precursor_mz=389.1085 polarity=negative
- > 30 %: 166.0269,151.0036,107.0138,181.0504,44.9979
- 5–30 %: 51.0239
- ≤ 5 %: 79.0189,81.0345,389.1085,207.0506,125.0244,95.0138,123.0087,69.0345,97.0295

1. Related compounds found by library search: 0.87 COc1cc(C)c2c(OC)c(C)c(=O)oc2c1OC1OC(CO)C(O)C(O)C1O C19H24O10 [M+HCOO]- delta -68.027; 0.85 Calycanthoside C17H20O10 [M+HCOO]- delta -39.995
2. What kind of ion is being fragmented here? [M+HCOO]-
3. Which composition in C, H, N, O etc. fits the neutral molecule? C15H20O9
4. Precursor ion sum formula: C16H21O11-
5. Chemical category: Phenylpropanoids and polyketides > Tannins
6. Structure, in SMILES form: COC(=O)c1ccc(OC2OC(CO)C(O)C(O)C2O)c(OC)c1
7. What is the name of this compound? Methyl vanillate glucoside
8. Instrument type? Orbitrap ID-X, MSn scans merged into one pseudo-MS2
9. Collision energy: stepped or merged NCE 15/20/40/60
